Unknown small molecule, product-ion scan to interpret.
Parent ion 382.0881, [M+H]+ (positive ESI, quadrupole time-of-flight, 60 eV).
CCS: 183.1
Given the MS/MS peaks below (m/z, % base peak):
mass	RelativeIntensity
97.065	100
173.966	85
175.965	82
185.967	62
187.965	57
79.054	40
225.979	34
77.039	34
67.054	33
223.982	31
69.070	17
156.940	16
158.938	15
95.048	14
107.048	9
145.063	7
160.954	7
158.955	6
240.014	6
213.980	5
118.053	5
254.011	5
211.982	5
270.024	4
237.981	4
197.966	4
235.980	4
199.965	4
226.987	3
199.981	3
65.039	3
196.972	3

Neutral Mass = 381.0800
Precursor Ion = C15H21BrN5O2+
Fragments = 185.967 C5H5BrN3+, 173.966 C4H5BrN3+, 97.065 C6H9O+, 79.054 C6H7+, 77.039 C6H5+
Formula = C15H20BrN5O2
Rdbe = 8
Smiles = CC(C)c1noc(C(Nc2ncc(Br)cn2)C2CCOCC2)n1
